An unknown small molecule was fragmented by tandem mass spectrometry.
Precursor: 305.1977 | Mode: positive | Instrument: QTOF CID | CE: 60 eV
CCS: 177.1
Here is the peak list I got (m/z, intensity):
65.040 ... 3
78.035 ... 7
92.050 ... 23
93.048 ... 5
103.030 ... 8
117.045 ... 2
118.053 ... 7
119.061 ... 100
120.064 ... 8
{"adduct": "[M+H]+", "precursor_ion": "C16H25N4O2+", "formula": "C16H24N4O2", "rdbe": "7", "smiles": "CN(C)C(=O)CC1(O)CCCN(Cc2cc(C#N)n(C)c2)C1", "name": "2-{1-[(5-cyano-1-methyl-1H-pyrrol-3-yl)methyl]-3-hydroxypiperidin-3-yl}-N,N-dimethylacetamide"}
